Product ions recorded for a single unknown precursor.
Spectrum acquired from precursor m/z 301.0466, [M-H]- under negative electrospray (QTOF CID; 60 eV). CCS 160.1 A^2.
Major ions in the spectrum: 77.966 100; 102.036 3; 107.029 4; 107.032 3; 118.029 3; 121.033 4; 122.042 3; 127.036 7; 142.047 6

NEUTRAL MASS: 302.0537
FORMULA: C12H12F2N2O3S
RDBE: 7
GROUPS: sulfonamide, benzene ring, aryl fluoride
SMILES: Cc1ccc(S(=O)(=O)NCCc2cnoc2)c(F)c1F
